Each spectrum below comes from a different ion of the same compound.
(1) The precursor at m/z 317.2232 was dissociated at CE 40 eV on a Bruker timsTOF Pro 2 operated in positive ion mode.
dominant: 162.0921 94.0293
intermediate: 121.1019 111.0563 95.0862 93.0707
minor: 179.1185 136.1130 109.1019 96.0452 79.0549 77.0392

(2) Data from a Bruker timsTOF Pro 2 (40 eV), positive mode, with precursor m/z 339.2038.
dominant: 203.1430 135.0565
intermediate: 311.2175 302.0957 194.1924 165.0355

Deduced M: 316.2159 from 317.2232 as [M+H]+; 316.2146 from 339.2038 as [M+Na]+.
Formula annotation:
C19H28N2O2
Assigned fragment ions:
from the [M+Na]+ precursor, 135.0565 C7H7N2O+
Structure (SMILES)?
O=C(NC1CCOC2(CCCC2)C1)c1cccn1C1CCCC1
